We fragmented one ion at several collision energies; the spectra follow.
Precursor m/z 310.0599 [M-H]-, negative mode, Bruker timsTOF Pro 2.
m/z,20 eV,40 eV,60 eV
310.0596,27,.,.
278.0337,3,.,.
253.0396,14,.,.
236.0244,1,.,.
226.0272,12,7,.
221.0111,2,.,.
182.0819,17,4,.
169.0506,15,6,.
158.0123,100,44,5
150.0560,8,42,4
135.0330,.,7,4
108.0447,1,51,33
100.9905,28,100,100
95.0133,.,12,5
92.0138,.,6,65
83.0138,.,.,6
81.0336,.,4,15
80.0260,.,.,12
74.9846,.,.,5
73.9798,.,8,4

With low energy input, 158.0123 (C5H5ClN3O-) is the prominent product ion; with high energy input, 100.9905 (C3H2ClN2-) is.
{"formula": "C13H14ClN3O4", "smiles": "COC(=O)c1cc(CN(C)C(=O)c2[nH]ncc2Cl)oc1C"}
